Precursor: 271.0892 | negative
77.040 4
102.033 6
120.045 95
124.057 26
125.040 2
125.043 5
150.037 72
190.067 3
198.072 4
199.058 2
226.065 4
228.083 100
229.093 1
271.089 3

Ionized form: [M-H]-. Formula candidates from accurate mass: C15H13FN2O2 (+1.4 ppm), C13H18FO3P (-4.7 ppm), C14H18ClFO2 (-5.4 ppm), C11H22Cl2O3 (+6.9 ppm); 30 CHNOPSFCl formulas within 10 ppm. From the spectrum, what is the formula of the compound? C15H13FN2O2. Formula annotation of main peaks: 228.083 C14H11FNO-, 150.037 C8H5FNO-, 120.045 C7H6NO-. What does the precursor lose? CHNO (isocyanic acid) to 228.083. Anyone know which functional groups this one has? amide; benzene ring; aryl fluoride. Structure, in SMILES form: c1(C(N)=O)cccc(C(=O)Nc2ccc(C)c(F)c2)c1. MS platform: Bruker timsTOF Pro 2. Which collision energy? 40 eV. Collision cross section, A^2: 165.0.
